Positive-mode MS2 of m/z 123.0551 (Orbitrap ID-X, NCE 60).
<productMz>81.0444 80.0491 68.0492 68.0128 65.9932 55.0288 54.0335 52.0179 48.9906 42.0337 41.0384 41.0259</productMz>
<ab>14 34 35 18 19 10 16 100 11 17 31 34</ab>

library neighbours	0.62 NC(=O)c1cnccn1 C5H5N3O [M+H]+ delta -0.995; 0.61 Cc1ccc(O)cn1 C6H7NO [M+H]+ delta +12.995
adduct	[M+H-H2O]+
neutral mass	140.0586
formula	C6H8N2O2
smiles	CCc1ncc(C(=O)O)[nH]1
